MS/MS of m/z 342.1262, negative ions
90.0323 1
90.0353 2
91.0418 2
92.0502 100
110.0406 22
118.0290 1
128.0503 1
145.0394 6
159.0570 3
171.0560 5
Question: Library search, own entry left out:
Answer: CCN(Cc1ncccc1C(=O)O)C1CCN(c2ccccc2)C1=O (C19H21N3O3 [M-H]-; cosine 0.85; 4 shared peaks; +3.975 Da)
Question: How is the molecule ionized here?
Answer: [M-H]-
Question: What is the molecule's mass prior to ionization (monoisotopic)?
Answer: 343.1332
Question: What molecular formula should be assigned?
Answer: C18H18FN3O3
Question: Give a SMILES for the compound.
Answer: CN(Cc1ncccc1C(=O)O)C1CCN(c2ccccc2F)C1=O
Question: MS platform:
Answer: Bruker timsTOF Pro 2
Question: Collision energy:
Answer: 60 eV
Question: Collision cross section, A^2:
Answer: 191.1
